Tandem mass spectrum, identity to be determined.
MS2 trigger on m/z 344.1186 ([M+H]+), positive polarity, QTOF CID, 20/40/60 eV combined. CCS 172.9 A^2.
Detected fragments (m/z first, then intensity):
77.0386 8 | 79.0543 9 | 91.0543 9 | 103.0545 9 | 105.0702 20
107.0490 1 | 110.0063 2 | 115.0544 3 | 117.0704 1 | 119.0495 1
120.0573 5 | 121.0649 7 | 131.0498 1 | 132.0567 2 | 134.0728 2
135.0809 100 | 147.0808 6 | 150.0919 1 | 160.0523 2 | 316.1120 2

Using [M+H]+, the arithmetic 344.1186 - 1.0073 gives 343.1113 Da for M.
Formula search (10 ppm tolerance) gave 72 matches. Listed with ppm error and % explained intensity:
C13H18FN5O3S -0.3 ppm, 99%
C16H17N5O2S +3.0 ppm, 99%
C15H19ClFN3O3 +4.2 ppm, 99%
C13H15F2N5O4 +6.2 ppm, 99%
C16H17N5O2S and C13H15F2N5O4 tie on the fragments. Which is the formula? C16H17N5O2S (+3.0 ppm, RDBE 11).
MS2 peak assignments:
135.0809 C9H11O+, loss of C7H7N5OS
121.0649 C8H9O+, loss of C8H9N5OS; methoxybenzyl
105.0702 C8H9+, loss of C8H9N5O2S
103.0545 C8H7+, loss of C8H11N5O2S
91.0543 C7H7+, loss of C9H11N5O2S; benzyl/tropylium
79.0543 C6H7+, loss of C10H11N5O2S
77.0386 C6H5+, loss of C10H13N5O2S; phenyl
Cleaved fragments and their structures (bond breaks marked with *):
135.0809 *CCc1ccc(OC)cc1
121.0649 *Cc1ccc(OC)cc1
105.0702 *CCc1ccc(*)cc1
103.0545 *CCc1ccc(*)cc1
Match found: C16H17N5O2S / COc1ccc(CCNC(=O)Cn2nnc(-c3cccs3)n2)cc1
